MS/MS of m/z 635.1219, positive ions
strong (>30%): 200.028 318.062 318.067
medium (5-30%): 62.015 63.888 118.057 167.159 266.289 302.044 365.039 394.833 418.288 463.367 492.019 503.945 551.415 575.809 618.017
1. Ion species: [2M+H]+
2. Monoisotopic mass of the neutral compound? 317.0567
3. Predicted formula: C15H12ClN3O3
4. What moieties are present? amide; benzene ring; aryl chloride
5. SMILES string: NC(=O)c1cccc(C(=O)Nc2ccc(Cl)c(C(N)=O)c2)c1
6. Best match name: N1-(3-carbamoyl-4-chlorophenyl)benzene-1,3-dicarboxamide
7. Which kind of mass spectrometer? Bruker timsTOF Pro 2
8. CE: 20 eV
9. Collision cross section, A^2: 281.7
